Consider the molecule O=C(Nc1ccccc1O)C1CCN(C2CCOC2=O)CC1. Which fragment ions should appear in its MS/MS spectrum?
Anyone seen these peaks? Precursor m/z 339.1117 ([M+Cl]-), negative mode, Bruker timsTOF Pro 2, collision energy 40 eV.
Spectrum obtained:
108.0462:100
134.0258:4
201.1052:4
231.1147:18
245.1318:7
259.1465:3
303.1340:13
